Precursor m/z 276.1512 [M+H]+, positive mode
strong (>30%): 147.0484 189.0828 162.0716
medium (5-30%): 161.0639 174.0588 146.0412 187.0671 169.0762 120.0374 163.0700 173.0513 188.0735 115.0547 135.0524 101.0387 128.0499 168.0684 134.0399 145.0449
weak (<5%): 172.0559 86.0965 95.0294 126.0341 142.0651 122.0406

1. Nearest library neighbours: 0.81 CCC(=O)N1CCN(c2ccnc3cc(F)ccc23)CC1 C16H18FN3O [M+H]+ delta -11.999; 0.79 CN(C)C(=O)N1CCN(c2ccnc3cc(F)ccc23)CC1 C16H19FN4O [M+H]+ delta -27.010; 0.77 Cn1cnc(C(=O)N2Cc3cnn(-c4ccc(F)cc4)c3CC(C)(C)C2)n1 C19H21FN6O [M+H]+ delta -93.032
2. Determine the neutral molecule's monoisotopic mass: 275.1434
3. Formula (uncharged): C15H18FN3O
4. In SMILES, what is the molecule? c1cc2c(NC(C)C(=O)N(C)CC)ccnc2cc1F
5. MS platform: Bruker timsTOF Pro 2
6. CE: 60 eV
7. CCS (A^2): 164.8
